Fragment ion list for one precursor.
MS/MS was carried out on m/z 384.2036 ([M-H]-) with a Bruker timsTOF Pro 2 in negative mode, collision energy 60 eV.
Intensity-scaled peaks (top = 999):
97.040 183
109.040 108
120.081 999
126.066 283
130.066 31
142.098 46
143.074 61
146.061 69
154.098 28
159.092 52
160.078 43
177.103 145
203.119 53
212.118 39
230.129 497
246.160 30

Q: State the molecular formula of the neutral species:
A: C20H27N5O3
Q: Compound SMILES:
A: Cc1cc(NC(=O)CN2CCN(CC(=O)Nc3cccc(C)c3C)CC2)on1
